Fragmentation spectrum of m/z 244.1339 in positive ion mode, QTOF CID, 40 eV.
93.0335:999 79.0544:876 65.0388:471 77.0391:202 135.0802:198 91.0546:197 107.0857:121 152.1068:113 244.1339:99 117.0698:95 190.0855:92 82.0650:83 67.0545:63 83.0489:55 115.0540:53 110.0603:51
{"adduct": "[M+H-H2O]+", "formula": "C15H19NO3", "smiles": "O=C(NC1CC2(C(=O)O)CC12)C1C2C3CCC(C3)C12"}
